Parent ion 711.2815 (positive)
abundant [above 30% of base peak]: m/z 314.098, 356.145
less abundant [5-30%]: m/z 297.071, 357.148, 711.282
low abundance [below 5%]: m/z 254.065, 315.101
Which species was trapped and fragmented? [2M+H]+
What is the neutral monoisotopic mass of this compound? 355.1366
Which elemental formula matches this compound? C16H22FN3O3S
Which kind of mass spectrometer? Bruker timsTOF Pro 2
CE: 20/40/60 eV combined
Collision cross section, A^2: 260.9
